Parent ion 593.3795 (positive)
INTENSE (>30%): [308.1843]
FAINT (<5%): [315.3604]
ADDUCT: [2M+Na]+
FORMULA: C16H23N5
INSTRUMENT: Bruker timsTOF Pro 2
COLLISION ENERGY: 60 eV
CCS: 248.9
